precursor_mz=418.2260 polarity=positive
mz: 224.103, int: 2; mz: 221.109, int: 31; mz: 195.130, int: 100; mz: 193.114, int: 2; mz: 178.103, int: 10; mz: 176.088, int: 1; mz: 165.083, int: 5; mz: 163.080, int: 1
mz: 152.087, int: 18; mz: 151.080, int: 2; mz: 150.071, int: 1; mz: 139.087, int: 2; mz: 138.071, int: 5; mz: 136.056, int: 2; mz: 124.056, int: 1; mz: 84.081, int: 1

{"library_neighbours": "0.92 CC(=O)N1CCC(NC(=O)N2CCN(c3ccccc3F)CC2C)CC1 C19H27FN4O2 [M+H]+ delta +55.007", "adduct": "[M+H]+", "formula": "C21H28FN5O3", "fragments": "221.109 C12H14FN2O+, 195.130 C11H16FN2+, 152.087 C9H11FN+", "smiles": "CC1CN(c2cccc(F)c2)CCN1C(=O)NCC1CCCC12NC(=O)N(C)C2=O", "instrument": "Bruker timsTOF Pro 2", "collision_energy": "40 eV", "ccs": "193.7"}
